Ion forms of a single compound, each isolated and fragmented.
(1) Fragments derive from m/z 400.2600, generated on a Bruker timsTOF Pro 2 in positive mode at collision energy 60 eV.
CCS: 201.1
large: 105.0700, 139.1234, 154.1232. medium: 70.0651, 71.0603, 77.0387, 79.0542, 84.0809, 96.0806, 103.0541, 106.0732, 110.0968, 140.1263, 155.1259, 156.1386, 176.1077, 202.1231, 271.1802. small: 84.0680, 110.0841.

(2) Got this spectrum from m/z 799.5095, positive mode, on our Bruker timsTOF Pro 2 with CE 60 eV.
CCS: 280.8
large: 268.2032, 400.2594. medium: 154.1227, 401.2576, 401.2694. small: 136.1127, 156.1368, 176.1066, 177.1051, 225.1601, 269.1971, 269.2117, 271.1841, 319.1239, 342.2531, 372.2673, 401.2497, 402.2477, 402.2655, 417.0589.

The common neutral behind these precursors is 399.2527 from 400.2600 as [M+H]+; 399.2511 from 799.5095 as [2M+H]+.
{"formula": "C23H33N3O3", "fragments": "from the [2M+H]+ precursor, 400.2594 C23H34N3O3+; 268.2032 C14H26N3O2+; 156.1368 C9H18NO+; 154.1227 C9H16NO+", "smiles": "Cc1cccc(CC(=O)N2CCN(C3CCCN(C4CCOCC4)C3=O)CC2)c1"}
